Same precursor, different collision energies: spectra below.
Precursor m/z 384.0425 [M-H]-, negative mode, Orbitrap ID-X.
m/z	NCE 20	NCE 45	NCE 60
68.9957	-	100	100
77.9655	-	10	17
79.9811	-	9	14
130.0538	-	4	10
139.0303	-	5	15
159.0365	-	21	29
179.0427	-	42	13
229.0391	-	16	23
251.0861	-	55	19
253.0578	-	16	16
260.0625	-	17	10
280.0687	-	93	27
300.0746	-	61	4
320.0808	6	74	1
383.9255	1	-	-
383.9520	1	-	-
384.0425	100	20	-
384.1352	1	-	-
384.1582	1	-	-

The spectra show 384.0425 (C16H10F4N3O2S-) as the strongest signal at low energy, with 68.9957 (CF3-) taking its place at high energy.
{"fragments": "229.0391 C10H5F4N2-, 159.0365 C9H4FN2-, 139.0303 C9H3N2-, 79.9811 H2NO2S-, 77.9655 NO2S-, 68.9957 CF3-", "formula": "C16H11F4N3O2S", "smiles": "NS(=O)(=O)c1ccc(-n2nc(C(F)(F)F)cc2-c2ccc(F)cc2)cc1", "name": "Mavacoxib"}
